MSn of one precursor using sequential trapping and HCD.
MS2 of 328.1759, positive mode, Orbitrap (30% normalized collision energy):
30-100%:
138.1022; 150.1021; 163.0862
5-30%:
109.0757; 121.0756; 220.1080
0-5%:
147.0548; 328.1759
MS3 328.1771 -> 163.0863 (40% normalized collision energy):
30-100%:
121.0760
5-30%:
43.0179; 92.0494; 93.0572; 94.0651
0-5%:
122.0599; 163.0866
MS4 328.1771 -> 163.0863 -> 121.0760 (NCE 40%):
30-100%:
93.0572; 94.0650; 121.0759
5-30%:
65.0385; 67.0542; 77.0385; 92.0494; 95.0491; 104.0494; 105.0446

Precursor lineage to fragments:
C17H22N5O2+ -(C8H11N3O)-> C9H11N2O+ -(C2H2O)-> C7H9N2+
Ion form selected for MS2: [M+H]+. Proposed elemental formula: C17H21N5O2. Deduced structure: CC(=O)Nc1cccc(NC(=O)CN2Cc3cn[nH]c3C(C)C2)c1.
